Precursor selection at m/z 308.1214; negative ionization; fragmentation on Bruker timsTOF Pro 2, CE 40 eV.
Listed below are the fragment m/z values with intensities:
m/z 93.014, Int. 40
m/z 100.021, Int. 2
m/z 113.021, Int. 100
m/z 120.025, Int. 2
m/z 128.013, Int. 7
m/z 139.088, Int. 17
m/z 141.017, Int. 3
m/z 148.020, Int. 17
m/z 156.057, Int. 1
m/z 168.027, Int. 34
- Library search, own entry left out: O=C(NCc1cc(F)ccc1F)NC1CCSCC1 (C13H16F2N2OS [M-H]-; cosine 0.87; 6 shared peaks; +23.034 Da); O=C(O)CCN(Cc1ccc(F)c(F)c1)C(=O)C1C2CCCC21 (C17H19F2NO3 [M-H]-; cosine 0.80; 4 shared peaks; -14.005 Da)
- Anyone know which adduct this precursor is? [M-H]-
- Assigned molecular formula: C15H17F2N3O2
- What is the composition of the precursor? C15H16F2N3O2-
- How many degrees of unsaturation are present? 8
- Propose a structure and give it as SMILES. O=C1CN(C(=O)NCc2cc(F)ccc2F)CN1CC1CC1
- Compound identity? 3-(cyclopropylmethyl)-N-[(2,5-difluorophenyl)methyl]-4-oxoimidazolidine-1-carboxamide
